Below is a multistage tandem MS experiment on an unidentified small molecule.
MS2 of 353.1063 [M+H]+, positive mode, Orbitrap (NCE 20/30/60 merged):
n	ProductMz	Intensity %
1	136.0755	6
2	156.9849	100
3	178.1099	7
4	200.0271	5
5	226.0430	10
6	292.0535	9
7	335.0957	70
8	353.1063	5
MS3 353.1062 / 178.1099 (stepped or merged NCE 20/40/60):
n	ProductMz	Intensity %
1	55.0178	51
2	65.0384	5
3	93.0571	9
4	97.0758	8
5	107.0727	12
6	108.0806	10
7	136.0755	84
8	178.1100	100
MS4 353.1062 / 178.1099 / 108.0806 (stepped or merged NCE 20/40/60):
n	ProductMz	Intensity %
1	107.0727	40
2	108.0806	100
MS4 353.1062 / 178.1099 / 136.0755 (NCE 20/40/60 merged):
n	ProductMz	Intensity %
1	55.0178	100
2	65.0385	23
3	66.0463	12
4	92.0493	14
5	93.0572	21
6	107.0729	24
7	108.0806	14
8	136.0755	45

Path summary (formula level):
C17H19ClFN2O3+, minus C7H5ClFO2 gives C10H14N2O+, minus C3H4NO gives C7H10N+
C17H19ClFN2O3+, minus C7H5ClFO2 gives C10H14N2O+, minus C2H4N gives C8H10NO+
Question: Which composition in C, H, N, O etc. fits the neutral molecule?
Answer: C17H18ClFN2O3
Question: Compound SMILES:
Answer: O=C(c1c(F)cccc1Cl)N1CCN(CC(O)c2ccco2)CC1
